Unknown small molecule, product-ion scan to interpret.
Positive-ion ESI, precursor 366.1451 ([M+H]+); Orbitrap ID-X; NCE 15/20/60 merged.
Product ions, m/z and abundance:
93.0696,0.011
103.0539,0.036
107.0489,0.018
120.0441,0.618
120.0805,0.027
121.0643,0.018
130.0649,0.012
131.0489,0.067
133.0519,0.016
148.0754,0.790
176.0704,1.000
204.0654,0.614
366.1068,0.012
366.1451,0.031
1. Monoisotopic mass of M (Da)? 365.1376
2. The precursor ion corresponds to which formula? C20H20N3O4+
3. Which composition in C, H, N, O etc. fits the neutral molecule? C20H19N3O4
4. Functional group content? lactam; benzene ring
5. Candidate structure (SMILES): C(c1nc(-c2ccccc2OCC)no1)N1C(=O)C(C)Oc2ccccc21
6. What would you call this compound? 4-{[3-(2-ETHOXYPHENYL)-1,2,4-OXADIAZOL-5-YL]METHYL}-2-METHYL-3,4-DIHYDRO-2H-1,4-BENZOXAZIN-3-ONE
